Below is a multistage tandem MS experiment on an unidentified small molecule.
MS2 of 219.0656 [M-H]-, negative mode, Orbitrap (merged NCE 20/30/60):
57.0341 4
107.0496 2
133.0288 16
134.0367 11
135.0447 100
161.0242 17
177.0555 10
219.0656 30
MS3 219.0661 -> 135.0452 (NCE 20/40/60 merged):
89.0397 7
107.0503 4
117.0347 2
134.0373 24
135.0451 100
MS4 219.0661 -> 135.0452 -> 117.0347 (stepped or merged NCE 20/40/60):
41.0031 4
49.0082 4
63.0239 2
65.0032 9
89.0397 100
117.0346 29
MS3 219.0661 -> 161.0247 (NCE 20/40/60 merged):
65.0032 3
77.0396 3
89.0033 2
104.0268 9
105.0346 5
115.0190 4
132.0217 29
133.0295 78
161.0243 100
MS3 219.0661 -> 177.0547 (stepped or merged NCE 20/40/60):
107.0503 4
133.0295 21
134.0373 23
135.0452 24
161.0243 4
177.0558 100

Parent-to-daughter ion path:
C12H11O4- -(C4H4O2)-> C8H7O2- -(H2O)-> C8H5O-
C12H11O4- -(C3H6O)-> C9H5O3-
C12H11O4- -(C2H2O)-> C10H9O3-
- What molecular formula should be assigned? C12H12O4
- State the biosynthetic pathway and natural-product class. Shikimates and Phenylpropanoids; Diarylheptanoids; Linear diarylheptanoids
- Best-matching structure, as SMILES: OC(C=Cc1ccc(O)c(O)c1)=CC(C)=O
- So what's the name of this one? hispolon
